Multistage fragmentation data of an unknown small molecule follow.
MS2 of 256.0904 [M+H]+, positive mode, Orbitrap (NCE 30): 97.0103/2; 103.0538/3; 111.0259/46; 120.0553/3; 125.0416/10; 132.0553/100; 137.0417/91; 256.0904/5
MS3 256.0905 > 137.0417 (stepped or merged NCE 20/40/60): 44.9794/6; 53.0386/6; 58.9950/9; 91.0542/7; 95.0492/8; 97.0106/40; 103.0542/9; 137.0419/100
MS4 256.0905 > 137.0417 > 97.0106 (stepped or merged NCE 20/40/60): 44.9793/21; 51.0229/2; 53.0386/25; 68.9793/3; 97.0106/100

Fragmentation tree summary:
C14H14N3S+ -(C6H5N3)-> C8H9S+ -(C3H4)-> C5H5S+
1. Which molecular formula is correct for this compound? C14H13N3S
2. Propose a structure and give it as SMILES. CC1c2ccsc2CCN1c1ccc(C#N)cn1
